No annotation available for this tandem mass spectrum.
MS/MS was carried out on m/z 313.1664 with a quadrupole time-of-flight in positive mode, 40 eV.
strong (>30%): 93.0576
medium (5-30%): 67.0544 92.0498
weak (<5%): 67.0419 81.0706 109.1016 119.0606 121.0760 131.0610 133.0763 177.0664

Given [M+H]+, one obtains M = 313.1664 - 1.0073 = 312.1591 Da.
Exam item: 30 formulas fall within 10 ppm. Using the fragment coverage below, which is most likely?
C10H20N10S -0.6 ppm, 100%
C17H20N4O2 +1.6 ppm, 100%
C12H21ClN8 +4.3 ppm, 100%
Candidates C17H20N4O2 and C10H20N10S share identical fragment coverage; final call C17H20N4O2 (+1.6 ppm, RDBE 10).
So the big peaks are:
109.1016 C8H13+, loss of C9H8N4O2
93.0576 C6H7N+, loss of C11H14N3O2
92.0498 C6H6N+, loss of C11H15N3O2
67.0544 C5H7+, loss of C12H14N4O2
Identification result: {bicyclo[2.2.1]heptan-2-yl}methyl 1-[(pyridin-3-yl)methyl]-1H-1,2,3-triazole-4-carboxylate (C17H20N4O2) with SMILES O=C(OCC1CC2CCC1C2)c1cn(Cc2cccnc2)nn1.
